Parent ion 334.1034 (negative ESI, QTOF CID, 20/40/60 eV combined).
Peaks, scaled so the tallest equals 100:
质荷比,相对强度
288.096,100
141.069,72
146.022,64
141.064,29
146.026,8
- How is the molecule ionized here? [M+HCOO]-
- So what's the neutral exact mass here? 289.1038
- What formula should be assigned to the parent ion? C13H15F3N3O4-
- Which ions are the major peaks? 288.096 C12H13F3N3O2-; 146.022 C6H3F3N-
- Note: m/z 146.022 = C6H3F3N-
- What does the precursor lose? CH2O2 (formic acid from the adduct) to 288.096
- Proposed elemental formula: C12H14F3N3O2
- rdbe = 6
- What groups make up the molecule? amide; pyridine; trifluoromethyl
- SMILES: CC(C)NC(=O)CNC(=O)c1cccnc1C(F)(F)F
